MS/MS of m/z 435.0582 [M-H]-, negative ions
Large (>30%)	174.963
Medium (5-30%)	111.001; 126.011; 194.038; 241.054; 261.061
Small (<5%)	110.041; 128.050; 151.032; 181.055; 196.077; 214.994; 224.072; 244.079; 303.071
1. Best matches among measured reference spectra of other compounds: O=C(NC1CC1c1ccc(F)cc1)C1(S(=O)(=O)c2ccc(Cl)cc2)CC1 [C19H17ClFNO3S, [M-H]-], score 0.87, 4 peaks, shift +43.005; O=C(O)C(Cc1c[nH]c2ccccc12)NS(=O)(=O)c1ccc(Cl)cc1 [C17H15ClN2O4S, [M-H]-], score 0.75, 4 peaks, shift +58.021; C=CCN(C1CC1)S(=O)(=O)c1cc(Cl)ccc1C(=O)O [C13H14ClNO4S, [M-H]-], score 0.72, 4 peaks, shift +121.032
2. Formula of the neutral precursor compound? C20H18ClFN2O4S
3. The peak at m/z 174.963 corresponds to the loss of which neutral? C14H13FN2O2
4. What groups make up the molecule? amide, lactam, sulfone, benzene ring, aryl fluoride, aryl chloride
5. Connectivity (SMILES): O=C1CC(NC(=O)C2(S(=O)(=O)c3ccc(Cl)cc3)CC2)CN1c1ccccc1F
6. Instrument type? Bruker timsTOF Pro 2
7. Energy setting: 40 eV
8. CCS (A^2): 194.4
